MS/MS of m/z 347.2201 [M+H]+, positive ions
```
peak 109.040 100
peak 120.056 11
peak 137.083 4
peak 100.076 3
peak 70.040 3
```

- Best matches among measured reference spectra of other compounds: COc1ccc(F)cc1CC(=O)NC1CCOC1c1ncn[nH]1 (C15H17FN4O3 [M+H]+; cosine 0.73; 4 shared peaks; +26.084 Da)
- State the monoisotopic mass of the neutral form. 346.2117
- Identify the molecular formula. C17H26N6O2
- Write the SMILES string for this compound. CCC(CC)n1nc(C)cc1C(=O)N1CC(OC)CC1c1ncn[nH]1
- Instrument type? Bruker timsTOF Pro 2
- Which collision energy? 60 eV
- Collision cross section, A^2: 182.8
